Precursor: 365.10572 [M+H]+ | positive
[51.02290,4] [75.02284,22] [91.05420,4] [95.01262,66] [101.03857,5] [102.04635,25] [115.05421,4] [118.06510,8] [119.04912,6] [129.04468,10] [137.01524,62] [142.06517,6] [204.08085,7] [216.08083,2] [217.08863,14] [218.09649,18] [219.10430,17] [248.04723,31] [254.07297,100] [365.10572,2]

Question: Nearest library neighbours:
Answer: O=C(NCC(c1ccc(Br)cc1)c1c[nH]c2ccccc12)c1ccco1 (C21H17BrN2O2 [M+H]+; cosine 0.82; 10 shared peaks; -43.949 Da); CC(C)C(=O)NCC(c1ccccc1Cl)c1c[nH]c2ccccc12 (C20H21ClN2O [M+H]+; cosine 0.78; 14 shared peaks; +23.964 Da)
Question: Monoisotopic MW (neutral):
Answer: 364.0979
Question: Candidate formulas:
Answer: C21H17ClN2O2 (+1.6 ppm), C18H21Cl2F3 (+3.3 ppm), C11H18ClFN8OS (-3.4 ppm), C11H23ClF2N4OS2 (+4.0 ppm), C10H23F2N4O2PS2 (+4.5 ppm); 65 CHNOPSFCl formulas within 5 ppm
Question: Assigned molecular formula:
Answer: C21H17ClN2O2
Question: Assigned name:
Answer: N-[2-(2-chlorophenyl)-2-(1H-indol-3-yl)ethyl]furan-2-carboxamide
Question: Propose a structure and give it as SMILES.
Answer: O=C(NCC(c1ccccc1Cl)c1c[nH]c2ccccc12)c1ccco1
Question: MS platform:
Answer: Orbitrap ID-X, MSn scans merged into one pseudo-MS2
Question: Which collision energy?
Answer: merged NCE 15/20/40/60
